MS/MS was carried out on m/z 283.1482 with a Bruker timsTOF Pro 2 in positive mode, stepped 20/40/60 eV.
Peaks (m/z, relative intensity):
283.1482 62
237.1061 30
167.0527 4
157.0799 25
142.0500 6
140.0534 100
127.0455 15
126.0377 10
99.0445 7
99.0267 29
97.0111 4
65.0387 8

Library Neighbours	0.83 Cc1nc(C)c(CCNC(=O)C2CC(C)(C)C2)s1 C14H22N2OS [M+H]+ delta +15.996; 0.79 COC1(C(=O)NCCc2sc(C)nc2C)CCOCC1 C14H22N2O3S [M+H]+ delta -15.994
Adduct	[M+H]+
Neutral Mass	282.1402
Candidate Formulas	C12H16F2N6 (+1.7 ppm), C14H22N2O2S (+2.6 ppm), C13H24ClFO3 (+4.0 ppm); 21 CHNOPSFCl formulas within 10 ppm
Formula	C14H22N2O2S
Smiles	CCOC1CC(C(=O)NCCc2sc(C)nc2C)C1
